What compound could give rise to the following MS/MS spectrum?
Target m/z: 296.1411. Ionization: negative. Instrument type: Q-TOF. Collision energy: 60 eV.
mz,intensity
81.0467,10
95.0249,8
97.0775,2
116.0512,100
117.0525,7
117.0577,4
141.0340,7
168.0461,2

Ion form [M-H]-; neutral M computed as 296.1411 + 1.0073 = 297.1484.
10 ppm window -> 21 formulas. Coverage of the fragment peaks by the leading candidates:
C8H21FN7O2P +1.8 ppm, 99%
C17H19N3O2 +2.2 ppm, 100%
C10H16FN9O +7.4 ppm, 100%
Candidate C17H19N3O2 preferred (+2.2 ppm, RDBE 10); candidates such as C10H16FN9O achieve the same coverage only with more heteroatom kinds.
Identify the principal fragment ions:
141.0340 C10H5O-, loss of C7H13N3O
116.0512 C8H6N-, loss of C9H12N2O2
95.0249 C4H3N2O-, loss of C13H15NO
81.0467 C4H5N2-, loss of C13H13NO2
Substructure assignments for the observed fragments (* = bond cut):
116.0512 *Nc1cccc(C#C)c1
95.0249 *CCc1nc(*)no1
Pretty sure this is C#Cc1cccc(NC(=O)CCc2nc(C(C)(C)C)no2)c1 - formula checks out as C17H19N3O2.
